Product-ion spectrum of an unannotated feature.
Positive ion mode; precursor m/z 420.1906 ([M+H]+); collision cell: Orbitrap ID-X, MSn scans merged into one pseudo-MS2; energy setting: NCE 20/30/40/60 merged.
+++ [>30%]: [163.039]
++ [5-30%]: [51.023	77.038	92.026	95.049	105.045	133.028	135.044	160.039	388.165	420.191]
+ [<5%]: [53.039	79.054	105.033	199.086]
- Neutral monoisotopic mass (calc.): 419.1845
- Precursor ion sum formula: C24H26N3O4+
- Losses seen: CH4O (methanol) to 388.165
- Which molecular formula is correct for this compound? C24H25N3O4
- How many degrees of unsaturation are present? 14
- Structure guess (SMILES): COC(=O)c1ccccc1C(=O)N1CCCC(Cc2nc(-c3ccccc3C)no2)C1
